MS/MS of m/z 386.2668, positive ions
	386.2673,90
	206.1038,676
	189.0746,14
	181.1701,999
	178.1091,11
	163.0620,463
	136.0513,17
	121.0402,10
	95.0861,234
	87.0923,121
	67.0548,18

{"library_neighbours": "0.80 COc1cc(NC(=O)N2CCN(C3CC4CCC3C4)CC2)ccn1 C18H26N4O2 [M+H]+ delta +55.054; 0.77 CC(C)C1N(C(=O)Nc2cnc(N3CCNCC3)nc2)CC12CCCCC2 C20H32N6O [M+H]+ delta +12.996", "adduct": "[M+H]+", "candidate_formulas": "C20H31N7O (+1.3 ppm), C18H36N5O2P (-3.0 ppm), C22H40ClNS (+6.6 ppm), C20H36FN3OS (+8.3 ppm); 28 CHNOPSFCl formulas within 10 ppm", "formula": "C20H31N7O", "precursor_ion": "C20H32N7O+", "smiles": "O=C(Nc1cnc(N2CCNCC2)nc1)N1CCN(C2CC3CCC2C3)CC1", "instrument": "Bruker timsTOF Pro 2", "collision_energy": "stepped 20/40/60 eV", "ccs": "203.2"}
